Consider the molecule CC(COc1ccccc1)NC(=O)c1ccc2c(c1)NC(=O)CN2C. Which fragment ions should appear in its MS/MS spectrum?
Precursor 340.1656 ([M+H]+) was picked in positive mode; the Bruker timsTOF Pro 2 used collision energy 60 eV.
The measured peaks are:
77.039 8 C6H5+
79.055 13 C6H7+
92.050 34 C6H6N+
104.051 5 C7H6N+
106.066 45 C7H8N+
107.061 16 C6H7N2+
116.050 6 C8H6N+
118.053 12 C7H6N2+
119.060 14 C7H7N2+
131.061 4 C8H7N2+
132.069 34 C8H8N2+
133.076 98 C8H9N2+
146.048 3 C8H6N2O+
160.064 5 C9H8N2O+
161.071 100 C9H9N2O+
189.067 54 C10H9N2O2+
Ion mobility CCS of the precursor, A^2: 188.4
